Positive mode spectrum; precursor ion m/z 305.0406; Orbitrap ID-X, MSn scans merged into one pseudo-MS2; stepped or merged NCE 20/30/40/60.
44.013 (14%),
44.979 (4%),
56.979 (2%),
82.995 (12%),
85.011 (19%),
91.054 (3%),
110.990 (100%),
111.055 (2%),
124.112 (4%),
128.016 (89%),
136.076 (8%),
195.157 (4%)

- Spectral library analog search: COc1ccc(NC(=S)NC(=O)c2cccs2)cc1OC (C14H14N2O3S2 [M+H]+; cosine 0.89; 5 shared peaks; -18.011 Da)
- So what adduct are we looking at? [M+H]+
- If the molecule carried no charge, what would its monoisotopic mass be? 304.0340
- Empirical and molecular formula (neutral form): C14H12N2O2S2
- Formula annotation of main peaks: 128.016 C5H6NOS+; 110.990 C5H3OS+; 85.011 C4H5S+
- Identify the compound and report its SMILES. CC(=O)c1cccc(NC(=S)NC(=O)c2cccs2)c1
